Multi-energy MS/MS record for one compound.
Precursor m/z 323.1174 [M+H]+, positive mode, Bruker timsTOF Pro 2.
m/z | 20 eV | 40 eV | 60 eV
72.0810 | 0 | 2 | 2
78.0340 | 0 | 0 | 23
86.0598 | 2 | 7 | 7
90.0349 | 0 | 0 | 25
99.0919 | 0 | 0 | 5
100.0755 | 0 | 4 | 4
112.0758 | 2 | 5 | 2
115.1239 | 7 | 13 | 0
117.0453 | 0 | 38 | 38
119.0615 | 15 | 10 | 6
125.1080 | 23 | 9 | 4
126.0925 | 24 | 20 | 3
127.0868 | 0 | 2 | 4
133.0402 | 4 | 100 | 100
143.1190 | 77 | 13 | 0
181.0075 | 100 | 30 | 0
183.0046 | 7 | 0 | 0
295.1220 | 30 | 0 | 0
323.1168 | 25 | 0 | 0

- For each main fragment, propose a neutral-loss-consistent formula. 295.1220 C13H19N4O2S+, 181.0075 C7H5N2O2S+, 143.1190 C7H15N2O+, 126.0925 C7H12NO+, 125.1080 C7H13N2+, 119.0615 C7H7N2+, 117.0453 C7H5N2+, 115.1239 C6H15N2+
- Formula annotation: C14H18N4O3S
- Can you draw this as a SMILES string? CN1CCN(S(=O)(=O)c2c[nH]c3ncccc23)C(C)(C)C1=O
- Exam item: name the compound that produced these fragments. 1,3,3-trimethyl-4-{1H-pyrrolo[2,3-b]pyridine-3-sulfonyl}piperazin-2-one
